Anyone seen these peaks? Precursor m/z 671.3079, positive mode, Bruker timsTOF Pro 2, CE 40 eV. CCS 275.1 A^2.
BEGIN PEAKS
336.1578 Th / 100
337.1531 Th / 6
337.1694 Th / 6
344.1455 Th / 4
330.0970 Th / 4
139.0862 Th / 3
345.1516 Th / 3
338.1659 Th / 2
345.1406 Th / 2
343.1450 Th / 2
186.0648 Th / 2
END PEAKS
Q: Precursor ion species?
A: [2M+H]+
Q: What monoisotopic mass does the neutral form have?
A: 335.1495
Q: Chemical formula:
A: C17H17N7O
Q: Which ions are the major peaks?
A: 336.1578 C17H18N7O+
Q: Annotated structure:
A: Cc1nn(-c2ccccc2)nc1C(=O)N1CCc2nnc(N)cc2C1
